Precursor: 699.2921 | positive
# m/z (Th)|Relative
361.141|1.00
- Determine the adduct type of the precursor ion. [2M+Na]+
- State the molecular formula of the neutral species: C16H23ClN4O2
- Instrument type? Bruker timsTOF Pro 2
- Collision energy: 20 eV
- Collision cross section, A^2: 270.2
